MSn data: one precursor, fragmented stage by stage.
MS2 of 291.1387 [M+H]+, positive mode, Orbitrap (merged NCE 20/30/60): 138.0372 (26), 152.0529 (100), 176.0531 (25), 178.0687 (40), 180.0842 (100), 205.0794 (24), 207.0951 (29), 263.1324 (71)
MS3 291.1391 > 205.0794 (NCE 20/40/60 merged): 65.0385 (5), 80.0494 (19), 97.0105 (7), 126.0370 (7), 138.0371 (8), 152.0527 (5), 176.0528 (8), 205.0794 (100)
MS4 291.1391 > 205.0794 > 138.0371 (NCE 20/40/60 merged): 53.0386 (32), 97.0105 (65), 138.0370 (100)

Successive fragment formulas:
C13H19N6S+ -(C2H6N4)-> C11H13N2S+ -(C4H5N)-> C7H8NS+
FORMULA	C13H18N6S
SMILES	N1(c2nnnn2C)CCCC(c2nc3c(s2)CCC3)C1
